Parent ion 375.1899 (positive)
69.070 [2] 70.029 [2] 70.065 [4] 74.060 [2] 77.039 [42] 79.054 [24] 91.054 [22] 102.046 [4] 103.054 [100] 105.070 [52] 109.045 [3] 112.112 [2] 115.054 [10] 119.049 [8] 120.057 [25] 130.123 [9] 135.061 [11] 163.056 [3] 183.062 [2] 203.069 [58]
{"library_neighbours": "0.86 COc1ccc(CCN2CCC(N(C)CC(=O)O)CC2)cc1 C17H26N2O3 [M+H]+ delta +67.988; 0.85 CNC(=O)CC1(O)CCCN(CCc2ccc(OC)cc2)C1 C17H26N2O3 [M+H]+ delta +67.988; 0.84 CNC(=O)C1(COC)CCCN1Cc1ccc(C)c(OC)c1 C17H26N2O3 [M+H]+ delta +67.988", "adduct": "[M+H]+", "neutral_mass": "374.1817", "formula": "C18H25F3N2O3", "groups": "urea, benzene ring, morpholine, trifluoromethyl", "smiles": "CCC1(C)CN(C(=O)NC(C)c2ccc(OCC(F)(F)F)cc2)CCO1", "instrument": "Bruker timsTOF Pro 2", "collision_energy": "60 eV", "ccs": "191.4"}
